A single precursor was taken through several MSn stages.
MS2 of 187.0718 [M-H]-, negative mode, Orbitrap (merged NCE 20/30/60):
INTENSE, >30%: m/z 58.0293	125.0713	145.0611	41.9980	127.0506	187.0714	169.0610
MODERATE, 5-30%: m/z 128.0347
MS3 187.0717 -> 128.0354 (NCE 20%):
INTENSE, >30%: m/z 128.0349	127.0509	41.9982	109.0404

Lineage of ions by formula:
C7H11N2O4- -(C2H5NO)-> C5H6NO3-
Deduce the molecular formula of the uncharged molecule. C7H12N2O4. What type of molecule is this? Organic acids and derivatives > Carboxylic acids and derivatives > Amino acids, peptides, and analogues. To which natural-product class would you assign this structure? Amino acids and Peptides / Small peptides / Dipeptides. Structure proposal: C(CC(NC(C)=O)C(=O)O)C(N)=O. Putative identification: N-Acetyl-L-glutamine.
